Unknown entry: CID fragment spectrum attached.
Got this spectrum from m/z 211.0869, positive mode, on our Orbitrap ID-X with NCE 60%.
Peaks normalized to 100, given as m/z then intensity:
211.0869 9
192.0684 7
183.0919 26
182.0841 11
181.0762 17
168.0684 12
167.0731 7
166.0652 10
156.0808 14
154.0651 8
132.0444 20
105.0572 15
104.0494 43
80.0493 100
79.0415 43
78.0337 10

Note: [M+H]+ assumed; M = 211.0869 - 1.0073 = 210.0796 Da.
Entry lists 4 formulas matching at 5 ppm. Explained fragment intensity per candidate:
C5H12ClFN6 +0.1 ppm, 30%
C13H10N2O +1.5 ppm, 100%
C10H11FN2O2 -4.0 ppm, 67%
C5H14N4O3S +4.6 ppm, 0%
Note: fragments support C13H10N2O best. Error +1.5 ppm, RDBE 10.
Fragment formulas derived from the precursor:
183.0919 C12H11N2+, loss of carbon monoxide (CO)
132.0444 C8H6NO+, loss of C5H5N
104.0494 C7H6N+, loss of C6H5NO
80.0493 C5H6N+, loss of C8H5NO
79.0415 C5H5N+, loss of C8H6NO
Structural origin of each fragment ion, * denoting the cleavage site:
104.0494 *C=Cc1cccnc1
Which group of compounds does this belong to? Carbonyl compounds
Everything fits O=C(C=Cc1cccnc1)c1ccncc1, a C13H10N2O molecule.
